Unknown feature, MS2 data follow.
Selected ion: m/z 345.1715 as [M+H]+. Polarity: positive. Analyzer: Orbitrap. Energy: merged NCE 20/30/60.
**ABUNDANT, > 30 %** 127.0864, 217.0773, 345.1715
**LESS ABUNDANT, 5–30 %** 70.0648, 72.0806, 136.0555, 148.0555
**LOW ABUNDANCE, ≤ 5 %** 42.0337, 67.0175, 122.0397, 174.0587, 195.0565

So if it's [M+H]+, the molecule itself is 345.1715 - 1.0073 = 344.1642 Da.
Candidates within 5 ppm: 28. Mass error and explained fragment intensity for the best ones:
C18H21FN4O2 -1.8 ppm, 100%
C9H23F2N8O2P -2.2 ppm, 89%
C19H25N2O2P -3.3 ppm, 89%
C20H25ClN2O -3.8 ppm, 88%
Assigned: C18H21FN4O2; ppm error -1.8; rings + double bonds 10.
Top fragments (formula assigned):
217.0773 C12H10FN2O+, loss of C6H12N2O
127.0864 C6H11N2O+, loss of C12H11FN2O
72.0806 C4H10N+, loss of C14H12FN3O2
70.0648 C4H8N+, loss of C14H14FN3O2
42.0337 C2H4N+, loss of C16H18FN3O2
Parts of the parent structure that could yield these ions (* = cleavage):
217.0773 *C(=O)c1c(C)nn(-c2ccc(F)cc2)c1C
127.0864 *N1CC(=O)N(C)C(C)C1
72.0806 *CC(C)N(*)C
70.0648 *CC(C)N(*)C
Match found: C18H21FN4O2 / Cc1nn(-c2ccc(F)cc2)c(C)c1C(=O)N1CC(=O)N(C)C(C)C1
